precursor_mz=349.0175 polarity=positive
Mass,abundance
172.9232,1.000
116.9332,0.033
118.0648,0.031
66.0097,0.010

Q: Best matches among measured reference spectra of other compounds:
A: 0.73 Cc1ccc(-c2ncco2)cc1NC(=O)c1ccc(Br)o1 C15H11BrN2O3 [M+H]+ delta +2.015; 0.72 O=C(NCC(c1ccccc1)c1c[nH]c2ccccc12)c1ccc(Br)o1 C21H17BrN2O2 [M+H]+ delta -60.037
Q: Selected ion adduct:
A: [M+H]+
Q: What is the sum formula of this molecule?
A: C15H13BrN2O3
Q: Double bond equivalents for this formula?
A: 10
Q: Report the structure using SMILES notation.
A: CNC(=O)C1Cc2ccccc2N1C(=O)c1ccc(Br)o1
Q: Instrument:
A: Orbitrap ID-X
Q: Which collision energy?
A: NCE 60%
